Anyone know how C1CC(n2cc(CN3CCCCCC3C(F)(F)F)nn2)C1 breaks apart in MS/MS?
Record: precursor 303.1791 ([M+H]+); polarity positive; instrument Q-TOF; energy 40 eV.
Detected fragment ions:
strong (>30%): 70.0657 [C4H8N+] 79.0547 [C6H7+] 108.0812 [C7H10N+]
medium (5-30%): 77.0391 [C6H5+] 80.0499 81.0705 [C6H9+] 91.0547 [C7H7+] 93.0577 106.0655
weak (<5%): 68.0503 [C4H6N+] 107.0730 168.0995 [C7H13F3N+]
Ion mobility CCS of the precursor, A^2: 168.0
